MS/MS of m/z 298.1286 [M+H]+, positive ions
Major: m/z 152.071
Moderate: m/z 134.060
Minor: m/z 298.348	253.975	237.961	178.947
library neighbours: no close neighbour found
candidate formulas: C10H15F4N5O (+0.2 ppm), C14H19NO6 (+0.3 ppm), C10H16ClN9 (-1.3 ppm), C15H23NOS2 (-2.6 ppm); 14 CHNOPSFCl formulas within 5 ppm
formula: C14H19NO6
neutral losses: C6H10O4 (an anhydro-deoxyhexose) to 152.071
smiles: C1(C)OC(OC(=O)c2ccccc2NC)C(O)C(O)C1O
instrument: Orbitrap ID-X
collision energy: NCE 15%
